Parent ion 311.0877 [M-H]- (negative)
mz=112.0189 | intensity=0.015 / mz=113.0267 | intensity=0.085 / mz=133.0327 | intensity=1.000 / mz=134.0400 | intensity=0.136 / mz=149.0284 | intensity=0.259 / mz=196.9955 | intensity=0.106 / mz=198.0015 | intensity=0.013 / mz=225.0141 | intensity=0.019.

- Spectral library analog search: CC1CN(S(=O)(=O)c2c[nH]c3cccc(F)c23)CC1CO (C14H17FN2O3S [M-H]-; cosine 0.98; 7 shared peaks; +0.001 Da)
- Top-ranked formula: C14H17FN2O3S
- Write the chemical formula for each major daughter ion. 196.9955 C8H4FNO2S-; 149.0284 C5H9O3S-; 133.0327 C5H9O2S-
- The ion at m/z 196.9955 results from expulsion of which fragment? C6H12NO
- In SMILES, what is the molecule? C=CCN(CCOC)S(=O)(=O)c1c[nH]c2cccc(F)c12
- Which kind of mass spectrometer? Bruker timsTOF Pro 2
- Energy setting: 40 eV
- CCS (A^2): 163.7
